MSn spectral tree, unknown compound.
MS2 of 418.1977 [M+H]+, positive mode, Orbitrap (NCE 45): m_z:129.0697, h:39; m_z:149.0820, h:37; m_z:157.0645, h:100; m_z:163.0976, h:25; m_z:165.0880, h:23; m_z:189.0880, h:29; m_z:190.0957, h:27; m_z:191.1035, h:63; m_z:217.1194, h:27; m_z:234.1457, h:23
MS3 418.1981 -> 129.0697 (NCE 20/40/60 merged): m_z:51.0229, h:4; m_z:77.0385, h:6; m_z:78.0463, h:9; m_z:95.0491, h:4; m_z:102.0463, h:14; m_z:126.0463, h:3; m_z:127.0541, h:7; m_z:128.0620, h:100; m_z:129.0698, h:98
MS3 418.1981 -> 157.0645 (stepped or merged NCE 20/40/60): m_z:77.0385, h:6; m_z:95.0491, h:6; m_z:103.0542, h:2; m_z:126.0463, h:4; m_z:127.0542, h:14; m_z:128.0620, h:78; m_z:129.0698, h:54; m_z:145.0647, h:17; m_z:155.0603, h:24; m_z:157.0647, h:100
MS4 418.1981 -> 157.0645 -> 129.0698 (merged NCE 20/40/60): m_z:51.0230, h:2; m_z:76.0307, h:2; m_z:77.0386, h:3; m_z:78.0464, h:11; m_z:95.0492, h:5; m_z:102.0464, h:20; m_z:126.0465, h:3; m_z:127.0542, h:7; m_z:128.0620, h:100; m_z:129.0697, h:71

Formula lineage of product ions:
C22H24N7O2+ -(C12H15N7O2)-> C10H9+
C22H24N7O2+ -(C11H15N7O)-> C11H9O+ -(CO)-> C10H9+
{"formula": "C22H23N7O2", "smiles": "c1cccc2cc(OCC(=O)N3CCN(c4ncnc5c4nnn5CC)CC3)ccc12"}
